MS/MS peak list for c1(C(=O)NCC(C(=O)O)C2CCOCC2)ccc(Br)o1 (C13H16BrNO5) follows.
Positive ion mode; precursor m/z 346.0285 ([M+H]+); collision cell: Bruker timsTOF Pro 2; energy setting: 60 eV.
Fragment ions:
strong (>30%): 95.0493 [C6H7O+] 172.9234 [C5H2BrO2+]
medium (5-30%): 67.0538 [C5H7+] 77.0385 [C6H5+] 79.0540 [C6H7+] 81.0699 [C6H9+] 91.0544 [C7H7+] 93.0703 [C7H9+] 97.0650 [C6H9O+] 116.9338 [C3H2Br+]
